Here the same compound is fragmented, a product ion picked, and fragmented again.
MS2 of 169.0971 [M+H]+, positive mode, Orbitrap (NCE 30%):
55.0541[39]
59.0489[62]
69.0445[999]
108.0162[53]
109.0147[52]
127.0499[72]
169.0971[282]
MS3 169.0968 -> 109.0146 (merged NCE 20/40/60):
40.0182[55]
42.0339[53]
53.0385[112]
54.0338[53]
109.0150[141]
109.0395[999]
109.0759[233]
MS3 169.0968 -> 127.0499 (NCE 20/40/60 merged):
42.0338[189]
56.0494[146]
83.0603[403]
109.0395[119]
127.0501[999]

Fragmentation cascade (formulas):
C8H13N2O2+ -(C3H6)-> C5H7N2O2+
Formula: C8H12N2O2
Smiles: CC(C)C(C(=O)O)n1ccnc1
